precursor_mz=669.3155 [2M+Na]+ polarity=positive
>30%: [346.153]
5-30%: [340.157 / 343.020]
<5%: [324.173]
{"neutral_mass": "323.1634", "formula": "C19H21N3O2", "instrument": "Bruker timsTOF Pro 2", "collision_energy": "40 eV", "ccs": "236.7"}
